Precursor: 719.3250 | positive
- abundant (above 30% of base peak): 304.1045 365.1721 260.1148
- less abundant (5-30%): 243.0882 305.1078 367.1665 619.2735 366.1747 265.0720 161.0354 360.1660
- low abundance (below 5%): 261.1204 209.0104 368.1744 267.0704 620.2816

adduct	[2M+H]+
formula	C17H21N5O4
fragments	304.1045 C13H14N5O4+; 260.1148 C12H14N5O2+; 243.0882 C12H11N4O2+
groups	carbamate, benzene ring, imidazole
smiles	CC(C)(C)OC(=O)NC(C)(C)c1noc(-c2cccc3[nH]c(=O)[nH]c23)n1
instrument	Bruker timsTOF Pro 2
collision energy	stepped 20/40/60 eV
ccs	255.8
